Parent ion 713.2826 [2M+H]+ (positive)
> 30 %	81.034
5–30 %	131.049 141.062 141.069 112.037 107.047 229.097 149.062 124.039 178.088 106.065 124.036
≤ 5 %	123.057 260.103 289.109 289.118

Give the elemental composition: C19H20N2O5
Which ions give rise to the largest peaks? 149.062 C9H9O2+; 124.039 C6H6NO2+; 81.034 C5H5O+
Annotated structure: O=C(O)CC(NC(=O)C1CC(=O)N(Cc2ccco2)C1)c1ccccc1
Instrument: Bruker timsTOF Pro 2
CE: 60 eV
Collision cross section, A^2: 270.4
